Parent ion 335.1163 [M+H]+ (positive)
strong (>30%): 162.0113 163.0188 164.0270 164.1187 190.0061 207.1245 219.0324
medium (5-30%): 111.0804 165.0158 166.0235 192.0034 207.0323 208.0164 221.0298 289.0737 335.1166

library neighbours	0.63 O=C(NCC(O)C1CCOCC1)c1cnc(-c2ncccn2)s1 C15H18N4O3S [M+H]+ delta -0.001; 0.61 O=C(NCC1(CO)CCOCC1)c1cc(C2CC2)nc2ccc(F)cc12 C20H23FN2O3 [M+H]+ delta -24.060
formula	C17H19ClN2O3
fragments	219.0324 C11H8ClN2O+; 207.0323 C10H8ClN2O+; 190.0061 C10H5ClNO+; 164.0270 C9H7ClN+; 162.0113 C9H5ClN+
smiles	C1CCC(O)(CCNC(=O)c2ccnc3cc(Cl)ccc23)CO1
instrument	Bruker timsTOF Pro 2
collision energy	40 eV
ccs	183.3
